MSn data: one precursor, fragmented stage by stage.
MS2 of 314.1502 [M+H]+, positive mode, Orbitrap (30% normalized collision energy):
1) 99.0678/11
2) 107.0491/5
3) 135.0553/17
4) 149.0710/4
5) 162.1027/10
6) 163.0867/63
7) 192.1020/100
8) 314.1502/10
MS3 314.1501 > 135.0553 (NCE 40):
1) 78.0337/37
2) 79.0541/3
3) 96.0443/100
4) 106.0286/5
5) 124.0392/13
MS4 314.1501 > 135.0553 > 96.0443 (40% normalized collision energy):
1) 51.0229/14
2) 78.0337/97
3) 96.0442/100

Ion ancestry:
C17H20N3O3+ -(C10H13NO2)-> C7H7N2O+ -(C2HN)-> C5H6NO+
1. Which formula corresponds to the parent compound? C17H19N3O3
2. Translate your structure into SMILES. O=C(COc1ccccc1)NCCCNC(=O)c1ccccn1
